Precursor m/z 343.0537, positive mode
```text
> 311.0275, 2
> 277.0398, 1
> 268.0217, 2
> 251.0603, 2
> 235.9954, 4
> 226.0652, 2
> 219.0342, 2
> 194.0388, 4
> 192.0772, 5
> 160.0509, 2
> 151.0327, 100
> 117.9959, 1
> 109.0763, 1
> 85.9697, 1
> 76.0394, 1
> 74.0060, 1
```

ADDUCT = [M+H]+
CANDIDATE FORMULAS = C12H14N4O4S2 (+2.3 ppm), C9H13ClF2N6O2S (-3.8 ppm), C12H14F3O6P (-4.6 ppm); 67 CHNOPSFCl formulas within 5 ppm
FORMULA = C12H14N4O4S2
FRAGMENTS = 235.9954 C9H6N3OS2+, 194.0388 C8H8N3OS+, 192.0772 C9H10N3O2+, 151.0327 C7H7N2S+
CLASS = Benzenoids / Benzene and substituted derivatives
GROUPS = methoxy; aniline nitrogen; carbamate; thiol; benzene ring
SMILES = COC(=O)N=C(S)Nc1ccccc1NC(S)=NC(=O)OC
INSTRUMENT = Orbitrap ID-X
COLLISION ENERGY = NCE 20%
